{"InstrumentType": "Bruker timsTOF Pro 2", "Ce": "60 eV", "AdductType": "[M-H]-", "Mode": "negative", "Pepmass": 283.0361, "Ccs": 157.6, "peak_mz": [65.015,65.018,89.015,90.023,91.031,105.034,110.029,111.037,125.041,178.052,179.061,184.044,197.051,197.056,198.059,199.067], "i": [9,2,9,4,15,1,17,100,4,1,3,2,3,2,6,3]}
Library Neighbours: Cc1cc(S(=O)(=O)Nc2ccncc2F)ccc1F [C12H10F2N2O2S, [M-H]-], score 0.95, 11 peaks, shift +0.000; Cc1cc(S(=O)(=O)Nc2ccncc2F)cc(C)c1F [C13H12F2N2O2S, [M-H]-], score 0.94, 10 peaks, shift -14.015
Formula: C12H10F2N2O2S
Fragments: 111.037 C5H4FN2-
Smiles: Cc1cc(F)cc(S(=O)(=O)Nc2ccncc2F)c1
